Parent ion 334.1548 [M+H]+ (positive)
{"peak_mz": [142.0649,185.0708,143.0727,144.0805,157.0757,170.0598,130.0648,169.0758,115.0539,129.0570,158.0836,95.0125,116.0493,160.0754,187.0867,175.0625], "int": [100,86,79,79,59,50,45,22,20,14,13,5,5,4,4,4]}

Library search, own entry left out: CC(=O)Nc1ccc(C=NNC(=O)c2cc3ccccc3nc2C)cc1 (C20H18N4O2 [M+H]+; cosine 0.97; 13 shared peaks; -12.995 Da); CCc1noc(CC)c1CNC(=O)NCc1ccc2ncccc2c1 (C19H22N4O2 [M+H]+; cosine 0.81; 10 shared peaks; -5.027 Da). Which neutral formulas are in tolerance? C20H19N3O2 (-0.6 ppm), C11H21FN7O2P (-0.9 ppm), C14H25Cl2N5 (-3.5 ppm), C9H22ClF2N7O2 (-4.9 ppm); 23 CHNOPSFCl formulas within 5 ppm. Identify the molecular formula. C20H19N3O2. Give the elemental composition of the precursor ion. C20H20N3O2+. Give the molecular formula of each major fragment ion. 185.0708 C11H9N2O+; 170.0598 C11H8NO+; 169.0758 C11H9N2+; 157.0757 C10H9N2+; 144.0805 C10H10N+; 143.0727 C10H9N+; 142.0649 C10H8N+; 130.0648 C9H8N+. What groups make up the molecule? amide; benzene ring; pyridine. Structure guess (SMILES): CCOc1ccccc1C=NNC(=O)c1cc2ccccc2nc1C. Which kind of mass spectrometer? Orbitrap ID-X. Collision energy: NCE 60.
